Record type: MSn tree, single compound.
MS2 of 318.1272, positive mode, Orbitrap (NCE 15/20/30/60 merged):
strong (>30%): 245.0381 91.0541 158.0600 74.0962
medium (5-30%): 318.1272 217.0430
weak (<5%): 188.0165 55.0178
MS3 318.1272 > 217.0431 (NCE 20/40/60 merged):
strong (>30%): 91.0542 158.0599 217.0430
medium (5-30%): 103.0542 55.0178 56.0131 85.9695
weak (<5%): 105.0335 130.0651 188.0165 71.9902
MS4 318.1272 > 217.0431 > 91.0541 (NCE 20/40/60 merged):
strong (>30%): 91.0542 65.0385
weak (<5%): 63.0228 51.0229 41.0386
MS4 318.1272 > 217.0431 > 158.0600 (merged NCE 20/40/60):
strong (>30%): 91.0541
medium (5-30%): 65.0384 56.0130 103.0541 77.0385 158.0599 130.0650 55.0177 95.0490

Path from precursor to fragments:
C16H20N3O2S+ -(C5H11NO)-> C11H9N2OS+ -(CHNS)-> C10H8NO+
{"adduct": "[M+H]+", "formula": "C16H19N3O2S", "smiles": "c1ccc(-c2cc(=O)nc(SCC(=O)N(CC)CC)[nH]2)cc1"}
